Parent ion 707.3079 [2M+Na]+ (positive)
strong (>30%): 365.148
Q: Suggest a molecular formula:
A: C19H22N2O4
Q: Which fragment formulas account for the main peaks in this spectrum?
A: 365.148 C19H22N2NaO4+
Q: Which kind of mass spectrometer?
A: Bruker timsTOF Pro 2
Q: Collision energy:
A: 40 eV
Q: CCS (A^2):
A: 267.6
